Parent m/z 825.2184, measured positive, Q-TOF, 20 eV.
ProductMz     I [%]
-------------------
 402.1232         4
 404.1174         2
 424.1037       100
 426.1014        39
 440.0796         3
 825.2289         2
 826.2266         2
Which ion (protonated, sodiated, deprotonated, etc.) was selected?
[2M+Na]+
MolecularFormula:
C20H20ClN3O4
Formula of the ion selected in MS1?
C40H40Cl2N6NaO8+
